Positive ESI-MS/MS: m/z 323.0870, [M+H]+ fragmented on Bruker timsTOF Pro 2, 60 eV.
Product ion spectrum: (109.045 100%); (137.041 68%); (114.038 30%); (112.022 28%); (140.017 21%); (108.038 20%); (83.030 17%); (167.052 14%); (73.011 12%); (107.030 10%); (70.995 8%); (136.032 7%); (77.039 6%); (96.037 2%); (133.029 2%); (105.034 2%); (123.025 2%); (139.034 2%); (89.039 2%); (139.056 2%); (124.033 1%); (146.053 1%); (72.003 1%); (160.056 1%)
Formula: C15H15FN2O3S
Groups: ester, amide, methoxy, benzene ring, thiazole, aryl fluoride
Smiles: C(=O)(OC)c1ccc(F)c(CNC(=O)c2sc(C)nc2C)c1
